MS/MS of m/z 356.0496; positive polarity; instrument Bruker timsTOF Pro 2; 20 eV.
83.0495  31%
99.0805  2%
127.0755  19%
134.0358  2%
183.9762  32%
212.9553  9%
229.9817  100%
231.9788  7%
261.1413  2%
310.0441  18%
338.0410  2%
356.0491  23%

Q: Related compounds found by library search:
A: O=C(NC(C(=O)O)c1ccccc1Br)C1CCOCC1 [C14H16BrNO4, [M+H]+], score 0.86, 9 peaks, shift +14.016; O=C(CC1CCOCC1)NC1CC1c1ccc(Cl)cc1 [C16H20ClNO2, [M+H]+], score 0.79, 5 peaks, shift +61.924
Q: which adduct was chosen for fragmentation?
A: [M+H]+
Q: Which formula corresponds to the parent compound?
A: C15H18BrNO4
Q: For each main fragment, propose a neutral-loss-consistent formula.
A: 229.9817 C8H9BrNO2+, 183.9762 C7H7BrN+, 83.0495 C5H7O+
Q: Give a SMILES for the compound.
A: CC1CC(C(=O)NC(C(=O)O)c2ccccc2Br)C(C)O1
Q: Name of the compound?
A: 2-(2-bromophenyl)-2-[(2,5-dimethyloxolan-3-yl)formamido]acetic acid
